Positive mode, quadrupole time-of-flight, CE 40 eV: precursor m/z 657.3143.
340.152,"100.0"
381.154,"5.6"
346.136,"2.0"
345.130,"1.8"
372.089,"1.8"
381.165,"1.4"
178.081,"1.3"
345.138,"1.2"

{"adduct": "[2M+Na]+", "formula": "C18H23NO4", "precursor_ion": "C36H46N2NaO8+", "fragments": "340.152 C18H23NNaO4+", "smiles": "Cc1ccccc1C(CC(=O)O)NC(=O)C1CC12CCOCC2"}
